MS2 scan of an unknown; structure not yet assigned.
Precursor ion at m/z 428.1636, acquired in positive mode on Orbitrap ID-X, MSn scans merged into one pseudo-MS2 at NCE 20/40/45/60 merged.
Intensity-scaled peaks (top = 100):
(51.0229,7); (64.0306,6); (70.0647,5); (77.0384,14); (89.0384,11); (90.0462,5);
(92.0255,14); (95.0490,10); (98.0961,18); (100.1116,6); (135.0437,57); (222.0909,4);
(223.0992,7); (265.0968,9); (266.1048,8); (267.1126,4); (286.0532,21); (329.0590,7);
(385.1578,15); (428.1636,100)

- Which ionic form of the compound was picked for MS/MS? [M+H]+
- Empirical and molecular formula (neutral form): C22H25N3O4S
- Deduced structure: COc1ccc(-c2nnc(-c3ccc(C)c(S(=O)(=O)N4CCCCCC4)c3)o2)cc1
- Which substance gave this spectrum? 1-{5-[5-(4-METHOXYPHENYL)-1,3,4-OXADIAZOL-2-YL]-2-METHYLBENZENESULFONYL}AZEPANE
